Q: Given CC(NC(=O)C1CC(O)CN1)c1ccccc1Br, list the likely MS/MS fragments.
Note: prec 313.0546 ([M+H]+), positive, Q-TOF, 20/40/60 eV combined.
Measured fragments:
large, over 30%: 86.061	182.981	104.063	313.055 | medium, 5 to 30%: 200.007	131.082	103.055	68.051	77.039 | small, up to 5%: 78.047
